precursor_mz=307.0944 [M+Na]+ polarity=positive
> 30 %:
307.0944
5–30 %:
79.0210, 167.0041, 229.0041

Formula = C17H16O4
Instrument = Orbitrap ID-X
Collision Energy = NCE 20/30/60 merged
